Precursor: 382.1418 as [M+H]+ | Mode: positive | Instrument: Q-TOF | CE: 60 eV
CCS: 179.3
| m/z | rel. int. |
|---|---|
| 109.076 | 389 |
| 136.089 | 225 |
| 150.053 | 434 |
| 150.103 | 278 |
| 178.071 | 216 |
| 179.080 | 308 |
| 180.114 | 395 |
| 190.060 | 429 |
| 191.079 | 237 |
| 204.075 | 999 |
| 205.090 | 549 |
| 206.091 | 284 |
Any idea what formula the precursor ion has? C15H23F3N3O3S+. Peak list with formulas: 204.075 C8H9F3N3+, 179.080 C7H10F3N2+, 109.076 C6H9N2+. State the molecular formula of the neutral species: C15H22F3N3O3S. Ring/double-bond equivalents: 5. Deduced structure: Cc1nn(CC(F)(F)F)c(C)c1C1COCCN1S(=O)(=O)C1(C)CC1. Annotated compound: 3-[3,5-dimethyl-1-(2,2,2-trifluoroethyl)-1H-pyrazol-4-yl]-4-[(1-methylcyclopropyl)sulfonyl]morpholine.
